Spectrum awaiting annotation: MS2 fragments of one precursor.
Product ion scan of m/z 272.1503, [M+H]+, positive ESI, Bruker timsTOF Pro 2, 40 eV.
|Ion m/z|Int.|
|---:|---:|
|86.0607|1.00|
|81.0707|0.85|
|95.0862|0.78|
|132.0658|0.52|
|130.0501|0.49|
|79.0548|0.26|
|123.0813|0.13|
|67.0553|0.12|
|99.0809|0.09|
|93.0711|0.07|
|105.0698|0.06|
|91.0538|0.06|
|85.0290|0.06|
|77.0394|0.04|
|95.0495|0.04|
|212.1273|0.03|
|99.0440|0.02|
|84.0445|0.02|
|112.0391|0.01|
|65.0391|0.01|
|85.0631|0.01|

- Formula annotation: C13H21NO5
- functional_groups: carboxylic acid, amide, morpholine
- Proposed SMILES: CC1CCC(CCC(=O)N2CCOC(C(=O)O)C2)O1
